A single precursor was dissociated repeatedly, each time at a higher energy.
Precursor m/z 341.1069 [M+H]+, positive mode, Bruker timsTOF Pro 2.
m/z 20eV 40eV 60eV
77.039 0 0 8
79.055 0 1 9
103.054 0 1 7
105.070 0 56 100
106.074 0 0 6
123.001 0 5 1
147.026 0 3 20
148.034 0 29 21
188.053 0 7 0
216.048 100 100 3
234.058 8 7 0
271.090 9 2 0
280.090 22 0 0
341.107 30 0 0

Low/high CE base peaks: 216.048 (C12H10NOS+) / 105.070 (C8H9+).
formula: C17H16N4O2S
smiles: Cc1ccc(Cc2nc(C(=O)NC3(c4ncon4)CC3)cs2)cc1
